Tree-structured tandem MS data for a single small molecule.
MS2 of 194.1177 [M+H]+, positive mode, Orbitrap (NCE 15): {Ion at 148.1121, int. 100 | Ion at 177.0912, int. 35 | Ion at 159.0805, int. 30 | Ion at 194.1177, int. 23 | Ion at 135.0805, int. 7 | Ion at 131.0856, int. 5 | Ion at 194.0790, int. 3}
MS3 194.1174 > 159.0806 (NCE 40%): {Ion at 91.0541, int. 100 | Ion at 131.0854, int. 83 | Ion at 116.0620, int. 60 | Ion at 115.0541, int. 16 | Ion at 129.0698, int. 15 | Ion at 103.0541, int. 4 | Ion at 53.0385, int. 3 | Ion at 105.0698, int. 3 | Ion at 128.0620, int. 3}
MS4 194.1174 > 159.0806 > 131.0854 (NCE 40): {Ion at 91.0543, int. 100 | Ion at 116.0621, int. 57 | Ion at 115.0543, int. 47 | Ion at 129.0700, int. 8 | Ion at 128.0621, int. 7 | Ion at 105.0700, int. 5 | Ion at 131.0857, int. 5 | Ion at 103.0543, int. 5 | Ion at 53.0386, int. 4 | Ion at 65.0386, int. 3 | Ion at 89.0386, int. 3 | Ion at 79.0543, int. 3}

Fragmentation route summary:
C11H16NO2+ -(H5NO)-> C11H11O+ -(CO)-> C10H11+
Formula: C11H15NO2. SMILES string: Cc1ccc(CC(N)C(=O)O)cc1C.
